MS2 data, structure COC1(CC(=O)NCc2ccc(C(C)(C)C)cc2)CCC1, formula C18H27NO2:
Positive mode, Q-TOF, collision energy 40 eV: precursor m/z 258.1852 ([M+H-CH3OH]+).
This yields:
peak 91.0544 I=133
peak 105.0700 I=410
peak 107.0858 I=84
peak 117.0704 I=553
peak 119.0859 I=546
peak 131.0861 I=54
peak 132.0939 I=999
peak 147.1174 I=989
CCS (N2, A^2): 172.8
